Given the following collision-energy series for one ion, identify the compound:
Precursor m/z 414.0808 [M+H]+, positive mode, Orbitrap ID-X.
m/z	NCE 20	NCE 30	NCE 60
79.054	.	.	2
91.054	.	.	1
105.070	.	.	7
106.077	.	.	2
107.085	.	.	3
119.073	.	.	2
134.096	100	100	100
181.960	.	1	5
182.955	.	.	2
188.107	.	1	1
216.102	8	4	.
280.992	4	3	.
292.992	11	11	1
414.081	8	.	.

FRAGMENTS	292.992 C12H10BrN2O2+, 134.096 C9H12N+
FORMULA	C20H20BrN3O2
SMILES	Cc1ccc(N2CC(C(=O)NN=Cc3ccc(Br)cc3)CC2=O)c(C)c1
